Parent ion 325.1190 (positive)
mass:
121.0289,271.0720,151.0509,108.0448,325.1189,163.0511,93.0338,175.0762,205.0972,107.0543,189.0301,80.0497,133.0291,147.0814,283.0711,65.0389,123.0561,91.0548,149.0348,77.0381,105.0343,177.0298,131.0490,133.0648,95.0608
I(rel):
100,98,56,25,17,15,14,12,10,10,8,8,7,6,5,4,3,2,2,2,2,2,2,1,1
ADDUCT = [M+H]+
FORMULA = C18H16N2O4
FRAGMENTS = 271.0720 C14H11N2O4+, 151.0509 C7H7N2O2+, 121.0289 C7H5O2+, 108.0448 C6H6NO+, 93.0338 C6H5O+
SMILES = O=C(Nc1ccc2oc(=O)[nH]c2c1)c1ccccc1OCC1CC1
INSTRUMENT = Bruker timsTOF Pro 2
COLLISION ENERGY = 20/40/60 eV combined
CCS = 177.7
